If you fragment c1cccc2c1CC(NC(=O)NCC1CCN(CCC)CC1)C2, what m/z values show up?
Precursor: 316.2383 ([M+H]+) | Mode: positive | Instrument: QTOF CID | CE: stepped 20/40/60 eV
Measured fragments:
mz,intensity,formula
98.097,11,C6H12N+
115.055,3,C9H7+
117.071,8,C9H9+
140.144,42,C9H18N+
141.103,3,C7H13N2O+
183.150,100,C10H19N2O+
316.239,52,C19H30N3O+
CCS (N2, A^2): 182.1
